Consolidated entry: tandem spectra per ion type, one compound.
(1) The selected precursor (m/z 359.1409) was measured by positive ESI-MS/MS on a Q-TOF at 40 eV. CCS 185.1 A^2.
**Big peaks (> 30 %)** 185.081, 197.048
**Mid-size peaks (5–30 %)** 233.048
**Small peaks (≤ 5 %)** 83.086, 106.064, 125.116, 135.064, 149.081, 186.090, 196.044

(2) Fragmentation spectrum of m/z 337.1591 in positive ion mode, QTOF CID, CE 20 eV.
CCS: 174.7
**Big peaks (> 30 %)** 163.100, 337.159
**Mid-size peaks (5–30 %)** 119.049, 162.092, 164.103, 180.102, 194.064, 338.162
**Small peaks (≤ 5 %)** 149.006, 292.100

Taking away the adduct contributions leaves 336.1517 from 359.1409 as [M+Na]+, 336.1518 from 337.1591 as [M+H]+.
Q: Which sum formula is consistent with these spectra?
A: C17H24N2O3S
Q: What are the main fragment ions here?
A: from the [M+Na]+ precursor, 233.048 C10H12NNaO2S+, 197.048 C7H12NNaO2S+, 185.081 C10H12NNaO+
Q: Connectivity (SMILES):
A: CN(C)C(=O)c1cccc(CS(=O)CC(=O)NC2CCCC2)c1
